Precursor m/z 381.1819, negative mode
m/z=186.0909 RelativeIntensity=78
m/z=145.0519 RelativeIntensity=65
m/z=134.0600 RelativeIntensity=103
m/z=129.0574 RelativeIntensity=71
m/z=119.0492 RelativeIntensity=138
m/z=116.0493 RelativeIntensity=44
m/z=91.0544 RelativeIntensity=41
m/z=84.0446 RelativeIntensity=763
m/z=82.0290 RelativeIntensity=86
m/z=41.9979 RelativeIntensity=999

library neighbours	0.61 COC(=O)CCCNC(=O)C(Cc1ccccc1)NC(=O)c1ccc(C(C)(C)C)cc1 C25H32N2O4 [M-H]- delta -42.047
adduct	[M-H]-
formula	C22H26N2O4
fragments	41.9979 CNO-
smiles	COC(=O)CCCNC(=O)C(Cc1ccccc1)NC(=O)c1ccc(C)cc1
instrument	Orbitrap ID-X
collision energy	NCE 60%
